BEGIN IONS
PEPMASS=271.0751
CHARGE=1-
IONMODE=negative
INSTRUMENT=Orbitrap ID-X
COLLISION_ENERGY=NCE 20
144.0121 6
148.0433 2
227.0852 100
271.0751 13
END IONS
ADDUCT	[M-H]-
FORMULA	C11H16N2O4S
NEUTRAL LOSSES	CO2 (carbon dioxide) to 227.0852
SMILES	Cn1cc(S(=O)(=O)N2CCCCC2)cc1C(=O)O
